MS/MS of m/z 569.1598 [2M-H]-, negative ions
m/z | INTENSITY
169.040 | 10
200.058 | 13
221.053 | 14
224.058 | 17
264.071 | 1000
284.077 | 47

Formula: C11H10F3N5O
Name: 3,3,3-trifluoro-N-{3-[(2H-1,2,3,4-tetrazol-5-yl)methyl]phenyl}propanamide
Smiles: O=C(CC(F)(F)F)Nc1cccc(Cc2nn[nH]n2)c1
Instrument: Bruker timsTOF Pro 2
Collision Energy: 40 eV
Ccs: 208.0
